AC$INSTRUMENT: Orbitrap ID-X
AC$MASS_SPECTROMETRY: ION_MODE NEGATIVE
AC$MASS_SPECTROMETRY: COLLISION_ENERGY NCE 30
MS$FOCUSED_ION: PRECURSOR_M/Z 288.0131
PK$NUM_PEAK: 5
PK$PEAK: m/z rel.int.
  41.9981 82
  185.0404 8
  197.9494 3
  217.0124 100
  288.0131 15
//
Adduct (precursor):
[M-H]-
Monoisotopic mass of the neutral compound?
289.0209
Assigned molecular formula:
C14H8FNO3S
Elucidated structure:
N1C(=O)SC(=Cc2ccc(-c3ccc(F)cc3)o2)C1=O
